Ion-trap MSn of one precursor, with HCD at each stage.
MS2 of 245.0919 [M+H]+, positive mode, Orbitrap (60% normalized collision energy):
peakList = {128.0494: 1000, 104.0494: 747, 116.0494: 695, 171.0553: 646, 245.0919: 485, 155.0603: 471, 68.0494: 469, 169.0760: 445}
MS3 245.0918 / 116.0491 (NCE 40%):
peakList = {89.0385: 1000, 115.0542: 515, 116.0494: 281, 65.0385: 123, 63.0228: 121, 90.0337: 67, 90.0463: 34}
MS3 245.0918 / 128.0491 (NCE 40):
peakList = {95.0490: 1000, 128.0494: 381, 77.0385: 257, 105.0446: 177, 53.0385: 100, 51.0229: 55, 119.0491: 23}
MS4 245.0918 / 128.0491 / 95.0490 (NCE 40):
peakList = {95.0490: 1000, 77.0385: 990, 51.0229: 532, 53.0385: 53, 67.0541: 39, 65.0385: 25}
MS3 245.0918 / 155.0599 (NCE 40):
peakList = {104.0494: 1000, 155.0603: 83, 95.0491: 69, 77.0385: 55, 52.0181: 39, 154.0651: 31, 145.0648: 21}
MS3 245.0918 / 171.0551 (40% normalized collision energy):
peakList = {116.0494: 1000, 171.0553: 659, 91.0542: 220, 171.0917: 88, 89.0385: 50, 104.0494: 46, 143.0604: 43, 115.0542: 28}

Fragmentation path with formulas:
C13H13N2O3+, minus C3H6O3 gives C10H7N2+
C13H13N2O3+, minus C3H6O2 gives C10H7N2O+
1. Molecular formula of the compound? C13H12N2O3
2. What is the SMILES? n1c(C(=O)O)c2n(c1-c1ccccc1)CCOC2
